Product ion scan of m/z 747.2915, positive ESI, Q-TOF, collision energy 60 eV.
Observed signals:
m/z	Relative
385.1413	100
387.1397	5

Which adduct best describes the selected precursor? [2M+Na]+
Neutral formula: C18H23ClN4O2
